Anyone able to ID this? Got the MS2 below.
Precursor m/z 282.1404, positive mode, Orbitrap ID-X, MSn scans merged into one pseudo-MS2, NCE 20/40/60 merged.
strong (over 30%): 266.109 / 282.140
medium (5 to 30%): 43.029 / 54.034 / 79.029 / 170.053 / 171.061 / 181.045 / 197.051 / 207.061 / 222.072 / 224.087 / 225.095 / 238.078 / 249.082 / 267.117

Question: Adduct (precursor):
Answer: [M+H]+
Question: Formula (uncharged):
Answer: C17H16FN3
Question: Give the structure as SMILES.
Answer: CC(C)c1cc(-c2ccc(F)c3ccccc23)nc(N)n1
